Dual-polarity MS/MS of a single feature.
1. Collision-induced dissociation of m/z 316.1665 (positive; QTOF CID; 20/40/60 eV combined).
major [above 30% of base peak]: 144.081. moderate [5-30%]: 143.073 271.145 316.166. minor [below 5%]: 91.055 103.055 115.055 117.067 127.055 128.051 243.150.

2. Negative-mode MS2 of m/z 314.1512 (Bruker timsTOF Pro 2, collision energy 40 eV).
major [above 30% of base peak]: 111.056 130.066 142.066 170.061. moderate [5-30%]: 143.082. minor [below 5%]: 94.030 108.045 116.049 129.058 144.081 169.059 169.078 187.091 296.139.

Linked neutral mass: 315.1592 from 316.1665 as [M+H]+; 315.1585 from 314.1512 as [M-H]-
formula	C17H21N3O3
fragments	from the [M-H]- precursor, 170.061 C11H8NO-, 143.082 C6H11N2O2-, 142.066 C10H8N-, 130.066 C9H8N-, 111.056 C5H7N2O-
smiles	COC1CC(C(N)=O)N(C(=O)Cn2c(C)cc3ccccc32)C1
